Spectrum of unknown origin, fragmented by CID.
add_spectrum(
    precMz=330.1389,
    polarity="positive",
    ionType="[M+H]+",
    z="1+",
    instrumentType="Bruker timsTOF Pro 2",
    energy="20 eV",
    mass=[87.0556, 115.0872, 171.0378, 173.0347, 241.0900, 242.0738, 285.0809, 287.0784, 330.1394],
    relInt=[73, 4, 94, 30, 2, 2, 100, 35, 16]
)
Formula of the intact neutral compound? C15H21ClFN3O2
SMILES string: CN(C)C(=O)NCCNC(=O)C(C)(C)c1ccc(Cl)cc1F
Molecule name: 2-(4-chloro-2-fluorophenyl)-N-{2-[(dimethylcarbamoyl)amino]ethyl}-2-methylpropanamide
